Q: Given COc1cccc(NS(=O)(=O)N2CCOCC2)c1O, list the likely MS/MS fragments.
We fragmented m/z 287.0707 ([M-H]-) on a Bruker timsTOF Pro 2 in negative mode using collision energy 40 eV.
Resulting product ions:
W [below 5%]:
78.0342 86.0606 105.0232 136.0386
M [5-30%]:
63.9623 121.0175 106.0299 104.0138 64.9702 200.0030
S [above 30% of base peak]:
150.0236 93.0223
CCS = 160.3
